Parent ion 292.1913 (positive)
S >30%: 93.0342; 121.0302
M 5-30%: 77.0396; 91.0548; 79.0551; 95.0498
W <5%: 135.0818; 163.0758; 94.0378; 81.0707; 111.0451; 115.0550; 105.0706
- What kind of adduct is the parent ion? [M+H]+
- Determine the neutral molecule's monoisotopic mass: 291.1834
- Elemental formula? C17H25NO3
- Note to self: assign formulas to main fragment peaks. 121.0302 C7H5O2+; 93.0342 C6H5O+; 91.0548 C7H7+; 79.0551 C6H7+; 77.0396 C6H5+
- Structure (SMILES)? CCCOc1cccc(C(=O)NCC2(COC)CCC2)c1
- Which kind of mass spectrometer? Bruker timsTOF Pro 2
- Collision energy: 60 eV
- Collision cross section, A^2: 175.6
